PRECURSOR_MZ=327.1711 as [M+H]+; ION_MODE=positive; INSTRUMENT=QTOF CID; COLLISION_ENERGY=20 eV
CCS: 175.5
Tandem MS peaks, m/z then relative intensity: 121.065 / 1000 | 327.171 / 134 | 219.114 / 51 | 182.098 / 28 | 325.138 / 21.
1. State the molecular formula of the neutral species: C19H22N2O3
2. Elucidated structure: COc1ccc(CN(C)C(=O)NCC2Cc3ccccc3O2)cc1
